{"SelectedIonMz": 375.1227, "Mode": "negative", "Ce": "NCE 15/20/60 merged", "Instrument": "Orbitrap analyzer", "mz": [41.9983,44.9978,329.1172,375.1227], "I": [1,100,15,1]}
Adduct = [M+HCOO]-
Neutral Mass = 330.1247
Formula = C17H19ClN4O
Fragments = 329.1172 C17H18ClN4O-
Smiles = Cn1nnc2c1CCC(NC(=O)C1CC1c1ccc(Cl)cc1)C2
